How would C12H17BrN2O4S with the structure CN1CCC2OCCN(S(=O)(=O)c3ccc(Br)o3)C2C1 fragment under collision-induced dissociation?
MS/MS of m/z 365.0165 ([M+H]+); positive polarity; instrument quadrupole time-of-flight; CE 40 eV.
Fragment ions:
>30%: 365.0161 [C12H18BrN2O4S+]	251.9330 [C6H7BrNO3S+]	208.8905 [C4H2BrO3S+]	155.1181 [C8H15N2O+]	137.1077 [C8H13N2+]	125.1080 [C7H13N2+]	112.0757 [C6H10NO+]	96.0814 [C6H10N+]
Collision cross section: 173.8
